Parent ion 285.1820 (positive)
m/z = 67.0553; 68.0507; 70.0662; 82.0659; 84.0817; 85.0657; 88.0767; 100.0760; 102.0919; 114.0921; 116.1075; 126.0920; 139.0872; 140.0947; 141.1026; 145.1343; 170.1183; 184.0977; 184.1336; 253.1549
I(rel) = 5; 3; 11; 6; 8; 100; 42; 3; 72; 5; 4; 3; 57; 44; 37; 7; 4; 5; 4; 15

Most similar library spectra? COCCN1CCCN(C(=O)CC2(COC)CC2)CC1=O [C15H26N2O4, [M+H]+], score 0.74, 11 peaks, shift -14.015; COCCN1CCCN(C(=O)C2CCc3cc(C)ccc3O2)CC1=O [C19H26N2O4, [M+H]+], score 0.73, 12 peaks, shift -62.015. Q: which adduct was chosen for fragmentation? [M+H]+. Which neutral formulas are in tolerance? C17H23F3 (-1.6 ppm), C14H24N2O4 (+3.9 ppm), C12H21FN6O (-4.8 ppm), C8H25N6O3P (+7.6 ppm); 12 CHNOPSFCl formulas within 10 ppm. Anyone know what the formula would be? C14H24N2O4. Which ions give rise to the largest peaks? 140.0947 C7H12N2O+, 139.0872 C7H11N2O+, 102.0919 C5H12NO+, 88.0767 C4H10NO+, 85.0657 C5H9O+. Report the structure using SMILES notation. COCCN1CCCN(C(=O)C2OCCC2C)CC1=O. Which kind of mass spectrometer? Bruker timsTOF Pro 2. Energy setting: 40 eV.
